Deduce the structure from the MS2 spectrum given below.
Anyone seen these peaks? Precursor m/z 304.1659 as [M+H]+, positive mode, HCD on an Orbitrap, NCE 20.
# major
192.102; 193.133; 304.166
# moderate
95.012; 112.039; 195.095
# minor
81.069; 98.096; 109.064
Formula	C16H21N3O3
Groups	amide; furan
Smiles	CC(C)c1noc(C2(NC(=O)c3ccoc3)CCCCC2)n1
Name	N-{1-[3-(PROPAN-2-YL)-1,2,4-OXADIAZOL-5-YL]CYCLOHEXYL}FURAN-3-CARBOXAMIDE
